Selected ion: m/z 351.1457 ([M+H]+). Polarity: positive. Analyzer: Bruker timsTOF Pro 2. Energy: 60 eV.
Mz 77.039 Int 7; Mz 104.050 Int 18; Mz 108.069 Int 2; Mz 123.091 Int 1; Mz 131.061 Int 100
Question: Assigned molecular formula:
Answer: C19H18N4O3
Question: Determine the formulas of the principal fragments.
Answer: 131.061 C8H7N2+; 104.050 C7H6N+; 77.039 C6H5+
Question: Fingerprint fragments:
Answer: 77.039 = phenyl
Question: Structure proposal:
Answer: c1nc2ccccc2n(CC(=O)Nc2ccc(N(C)C(C)=O)cc2)c1=O
